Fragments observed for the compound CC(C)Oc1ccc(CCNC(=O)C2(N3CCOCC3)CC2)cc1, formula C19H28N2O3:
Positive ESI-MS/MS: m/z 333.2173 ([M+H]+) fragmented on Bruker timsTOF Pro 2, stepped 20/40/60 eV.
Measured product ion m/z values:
m/z  intensity  assignment
126.092  999  C7H12NO+
333.218  739  C19H29N2O3+
98.097  67  C6H12N+
96.081  63  C6H10N+
121.065  57  C8H9O+
86.060  25  C4H8NO+
CCS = 182.6
